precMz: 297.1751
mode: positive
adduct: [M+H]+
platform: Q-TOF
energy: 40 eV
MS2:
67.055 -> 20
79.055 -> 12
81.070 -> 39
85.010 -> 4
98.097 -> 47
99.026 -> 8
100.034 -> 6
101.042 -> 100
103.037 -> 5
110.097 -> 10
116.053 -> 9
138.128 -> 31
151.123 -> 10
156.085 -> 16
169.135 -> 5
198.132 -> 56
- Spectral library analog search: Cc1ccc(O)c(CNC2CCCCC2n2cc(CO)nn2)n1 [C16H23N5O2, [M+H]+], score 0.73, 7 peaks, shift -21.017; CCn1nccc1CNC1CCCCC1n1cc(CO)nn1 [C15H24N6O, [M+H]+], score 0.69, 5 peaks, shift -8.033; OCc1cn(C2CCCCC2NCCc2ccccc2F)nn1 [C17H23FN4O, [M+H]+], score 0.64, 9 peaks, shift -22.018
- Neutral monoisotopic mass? 296.1671
- Candidate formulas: C14H24N4OS (+2.5 ppm), C13H29ClN2OS (-3.7 ppm), C16H25ClN2O (+7.7 ppm); 18 CHNOPSFCl formulas within 10 ppm
- Which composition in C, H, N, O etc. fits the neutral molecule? C14H24N4OS
- Peak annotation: 198.132 C11H20NS+; 156.085 C8H14NS+; 138.128 C9H16N+; 101.042 C5H9S+; 98.097 C6H12N+; 81.070 C6H9+; 79.055 C6H7+; 67.055 C5H7+
- What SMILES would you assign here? OCc1cn(C2CCCCC2NC2CCSCC2)nn1
- Can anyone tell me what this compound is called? {1-[(1R,2S)-2-[(thian-4-yl)amino]cyclohexyl]-1H-1,2,3-triazol-4-yl}methanol
